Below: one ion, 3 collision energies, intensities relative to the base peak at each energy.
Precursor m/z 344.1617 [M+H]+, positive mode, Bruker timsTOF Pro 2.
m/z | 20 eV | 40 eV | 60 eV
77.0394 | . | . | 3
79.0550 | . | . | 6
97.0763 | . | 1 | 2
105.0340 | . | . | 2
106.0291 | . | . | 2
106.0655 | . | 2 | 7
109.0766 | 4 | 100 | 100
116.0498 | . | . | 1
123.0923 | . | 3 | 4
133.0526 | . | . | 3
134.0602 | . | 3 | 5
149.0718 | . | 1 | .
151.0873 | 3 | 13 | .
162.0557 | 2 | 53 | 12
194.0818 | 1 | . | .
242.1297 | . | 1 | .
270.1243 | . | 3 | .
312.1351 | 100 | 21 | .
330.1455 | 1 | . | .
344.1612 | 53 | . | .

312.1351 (C17H18N3O3+) dominates at low energy and 109.0766 (C6H9N2+) at high energy.
Fragments: 312.1351 C17H18N3O3+, 162.0557 C9H8NO2+, 151.0873 C8H11N2O+, 109.0766 C6H9N2+
Formula: C18H21N3O4
Name: methyl 4-[3-(1,5-dimethyl-1H-pyrazol-4-yl)propanoyl]-3,4-dihydro-2H-1,4-benzoxazine-8-carboxylate
Smiles: COC(=O)c1cccc2c1OCCN2C(=O)CCc1cnn(C)c1C
